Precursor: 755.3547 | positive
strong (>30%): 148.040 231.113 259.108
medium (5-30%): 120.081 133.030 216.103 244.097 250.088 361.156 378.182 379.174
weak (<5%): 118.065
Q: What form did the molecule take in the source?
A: [2M+H]+
Q: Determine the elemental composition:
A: C22H23N3O3
Q: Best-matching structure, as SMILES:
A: C(N)(=O)c1cccc(C(=O)N2CCC(C(=O)N3CCc4ccccc43)CC2)c1
Q: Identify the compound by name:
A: 3-[4-(2,3-dihydro-1H-indole-1-carbonyl)piperidine-1-carbonyl]benzamide
Q: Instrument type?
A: Bruker timsTOF Pro 2
Q: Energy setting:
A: 60 eV
Q: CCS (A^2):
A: 275.5
